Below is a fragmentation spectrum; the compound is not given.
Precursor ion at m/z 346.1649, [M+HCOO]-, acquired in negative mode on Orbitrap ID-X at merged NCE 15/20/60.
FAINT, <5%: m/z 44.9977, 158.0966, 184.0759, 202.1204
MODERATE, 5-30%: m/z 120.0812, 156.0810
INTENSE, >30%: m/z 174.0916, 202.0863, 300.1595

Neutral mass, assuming [M+HCOO]-: 346.1649 - 44.9982 = 301.1667 Da.
5 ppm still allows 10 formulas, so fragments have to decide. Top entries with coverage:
C8H21F2N7O3 -2.3 ppm, 72%
C18H23NO3 -3.6 ppm, 100%
C9H25FN5O3P -4.0 ppm, 93%
C18H23NO3 explains the most fragment signal, so it is taken as the formula (-3.6 ppm, 8 rings plus double bonds).
Explained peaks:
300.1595 C18H22NO3-, loss of formic acid from the adduct (CH2O2)
202.0863 C12H12NO2-, loss of C7H12O3
174.0916 C11H12NO-, loss of C8H12O4
156.0810 C11H10N-, loss of C8H14O5
120.0812 C8H10N-, loss of C11H14O5
Assigned: N-(2,5-dimethylphenyl)-2-oxo-1-oxaspiro[4.5]decane-4-carboxamide / C18H23NO3 / Cc1ccc(C)c(NC(=O)C2CC(=O)OC23CCCCC3)c1
